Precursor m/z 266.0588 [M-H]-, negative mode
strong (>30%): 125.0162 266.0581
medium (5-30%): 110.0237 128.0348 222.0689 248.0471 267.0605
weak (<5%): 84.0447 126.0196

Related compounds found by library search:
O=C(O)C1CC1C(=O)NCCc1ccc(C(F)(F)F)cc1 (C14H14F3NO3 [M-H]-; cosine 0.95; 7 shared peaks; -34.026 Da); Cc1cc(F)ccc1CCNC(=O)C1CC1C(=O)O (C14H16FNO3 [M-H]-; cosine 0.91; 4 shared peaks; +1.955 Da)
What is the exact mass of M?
267.0662
Candidate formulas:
C13H14ClNO3 (-0.5 ppm), C8H15Cl2N5O (+2.7 ppm), C6H11ClFN7O2 (+5.2 ppm); 28 CHNOPSFCl formulas within 10 ppm
Based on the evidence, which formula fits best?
C13H14ClNO3
What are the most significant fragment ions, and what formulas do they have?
248.0471 C13H11ClNO2-, 222.0689 C12H13ClNO-, 128.0348 C5H6NO3-, 125.0162 C7H6Cl-, 110.0237 C5H4NO2-
What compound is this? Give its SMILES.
O=C(O)C1CC1C(=O)NCCc1ccccc1Cl
Which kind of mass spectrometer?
Bruker timsTOF Pro 2
Collision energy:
20/40/60 eV combined
CCS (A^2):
170.2
